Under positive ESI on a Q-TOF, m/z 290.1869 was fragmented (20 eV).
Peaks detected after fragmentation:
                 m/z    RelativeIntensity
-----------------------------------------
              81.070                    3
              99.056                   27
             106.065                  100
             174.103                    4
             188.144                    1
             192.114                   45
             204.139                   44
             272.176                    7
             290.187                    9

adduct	[M+H]+
formula	C16H23N3O2
smiles	CC(C)CCC(=O)Nc1ccccc1CN1CCNC1=O
